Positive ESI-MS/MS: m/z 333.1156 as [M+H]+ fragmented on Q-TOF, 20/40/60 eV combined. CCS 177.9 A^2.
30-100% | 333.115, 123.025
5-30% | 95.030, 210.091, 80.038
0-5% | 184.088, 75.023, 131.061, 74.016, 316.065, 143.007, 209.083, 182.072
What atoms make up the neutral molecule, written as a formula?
C19H13FN4O
Structure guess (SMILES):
O=C(Nc1c(-c2ccccc2)nc2ncccn12)c1ccc(F)cc1
